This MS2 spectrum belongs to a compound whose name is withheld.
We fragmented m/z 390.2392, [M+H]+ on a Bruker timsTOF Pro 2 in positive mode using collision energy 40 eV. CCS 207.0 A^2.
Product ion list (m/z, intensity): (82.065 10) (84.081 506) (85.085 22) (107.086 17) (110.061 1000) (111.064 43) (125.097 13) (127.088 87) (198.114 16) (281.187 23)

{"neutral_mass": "389.2315", "precursor_ion": "C21H32N3O4+", "formula": "C21H31N3O4", "rdbe": "8", "smiles": "Cc1cnccc1OC1CCN(C(=O)NC2CCOC3(CCOCC3)C2)CC1"}
